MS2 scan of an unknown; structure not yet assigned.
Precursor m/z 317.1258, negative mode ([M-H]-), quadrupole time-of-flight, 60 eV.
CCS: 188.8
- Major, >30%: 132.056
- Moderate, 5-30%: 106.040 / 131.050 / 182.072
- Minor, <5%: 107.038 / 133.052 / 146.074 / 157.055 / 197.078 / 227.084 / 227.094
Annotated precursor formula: C15H17N4O4-. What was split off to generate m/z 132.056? C8H11NO4. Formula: C15H18N4O4. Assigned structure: Cc1[nH]nc2ncc(C(=O)NC3(CC(=O)O)CCOCC3)cc12.
